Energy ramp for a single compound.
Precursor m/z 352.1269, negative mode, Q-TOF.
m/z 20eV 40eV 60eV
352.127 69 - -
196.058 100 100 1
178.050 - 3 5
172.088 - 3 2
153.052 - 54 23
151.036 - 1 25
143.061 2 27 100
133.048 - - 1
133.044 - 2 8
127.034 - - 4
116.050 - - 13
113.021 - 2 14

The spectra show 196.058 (C10H8F2NO-) as the strongest signal at low energy, with 143.061 (C9H7N2-) taking its place at high energy.
Anyone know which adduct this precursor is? [M-H]-
Give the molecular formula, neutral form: C20H17F2N3O
Which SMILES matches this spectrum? O=C(NCc1ncc(-c2ccccc2)[nH]1)C1CC1c1ccc(F)c(F)c1
